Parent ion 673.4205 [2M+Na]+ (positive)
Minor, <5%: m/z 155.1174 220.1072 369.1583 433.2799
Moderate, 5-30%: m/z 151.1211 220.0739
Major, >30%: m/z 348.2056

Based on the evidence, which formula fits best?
C20H27N3O
Which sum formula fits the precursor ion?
C40H54N6NaO2+
Q: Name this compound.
3-[(dimethylamino)methyl]-N-[2-(naphthalen-2-yl)ethyl]pyrrolidine-1-carboxamide
Give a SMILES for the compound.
CN(C)CC1CCN(C(=O)NCCc2ccc3ccccc3c2)C1
MS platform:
Bruker timsTOF Pro 2
Energy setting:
60 eV
CCS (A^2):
253.5
